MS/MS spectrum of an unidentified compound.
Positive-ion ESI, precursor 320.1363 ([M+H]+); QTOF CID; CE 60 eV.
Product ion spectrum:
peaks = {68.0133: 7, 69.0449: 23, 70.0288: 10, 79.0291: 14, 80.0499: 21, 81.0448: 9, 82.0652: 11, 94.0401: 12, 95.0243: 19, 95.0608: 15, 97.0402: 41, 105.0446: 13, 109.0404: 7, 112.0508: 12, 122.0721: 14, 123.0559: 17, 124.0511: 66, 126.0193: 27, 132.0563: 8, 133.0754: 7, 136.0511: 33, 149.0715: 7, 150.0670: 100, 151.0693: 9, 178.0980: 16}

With [M+H]+ as the ion type, we get M = 320.1363 - 1.0073 = 319.1290.
Candidates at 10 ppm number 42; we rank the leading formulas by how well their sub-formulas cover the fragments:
C14H17N5O4 +3.0 ppm, 100%
C12H19F2N5OS +3.7 ppm, 100%
C9H15F2N9O2 -8.3 ppm, 100%
C11H18FN5O5 -0.5 ppm, 99%
C12H22N3O5P -2.1 ppm, 99%
Parsimony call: C14H17N5O4 (+3.0 ppm, RDBE 9) beats C9H15F2N9O2, which covers the fragments equally but needs more heteroatom kinds.
The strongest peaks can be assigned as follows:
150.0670 C7H8N3O+, loss of C7H10N2O3
136.0511 C6H6N3O+, loss of C8H12N2O3
126.0193 C5H4NO3+, loss of C9H14N4O
124.0511 C5H6N3O+, loss of C9H12N2O3
123.0559 C6H7N2O+, loss of C8H11N3O3
97.0402 C4H5N2O+, loss of C10H13N3O3
95.0243 C4H3N2O+, loss of C10H15N3O3
80.0499 C5H6N+, loss of C9H12N4O4
69.0449 C3H5N2+, loss of C11H13N3O4
Substructure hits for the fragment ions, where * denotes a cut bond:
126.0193 *C(=O)c1cc(OC)no1
123.0559 *C(=O)NC1CCCN(*)C1
97.0402 *c1ncc[nH]c1=O
95.0243 *c1ncc[nH]c1=O
Annotation: COc1cc(C(=O)NC2CCCN(c3ncc[nH]c3=O)C2)on1, C14H17N5O4
